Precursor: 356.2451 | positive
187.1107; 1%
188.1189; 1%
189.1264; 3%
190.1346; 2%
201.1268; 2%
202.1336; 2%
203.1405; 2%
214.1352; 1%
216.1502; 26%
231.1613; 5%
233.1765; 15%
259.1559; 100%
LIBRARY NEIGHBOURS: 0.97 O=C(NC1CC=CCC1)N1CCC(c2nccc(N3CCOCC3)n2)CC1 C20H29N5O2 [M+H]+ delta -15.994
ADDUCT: [M+H]+
NEUTRAL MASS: 355.2372
FORMULA: C20H29N5O
NAME: N-(cyclohex-3-en-1-yl)-4-[4-(pyrrolidin-1-yl)pyrimidin-2-yl]piperidine-1-carboxamide
SMILES: O=C(NC1CC=CCC1)N1CCC(c2nccc(N3CCCC3)n2)CC1
INSTRUMENT: Bruker timsTOF Pro 2
COLLISION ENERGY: 40 eV
CCS: 192.2
